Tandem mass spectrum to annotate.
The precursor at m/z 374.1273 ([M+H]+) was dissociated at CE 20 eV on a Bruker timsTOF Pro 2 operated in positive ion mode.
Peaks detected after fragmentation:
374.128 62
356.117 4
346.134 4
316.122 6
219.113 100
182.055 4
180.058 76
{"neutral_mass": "373.1193", "precursor_ion": "C19H21ClN3O3+", "formula": "C19H20ClN3O3", "smiles": "O=C(CO)Nc1cccc(NC2CCCN(c3ccccc3Cl)C2=O)c1", "name": "N-(3-{[1-(2-chlorophenyl)-2-oxopiperidin-3-yl]amino}phenyl)-2-hydroxyacetamide"}
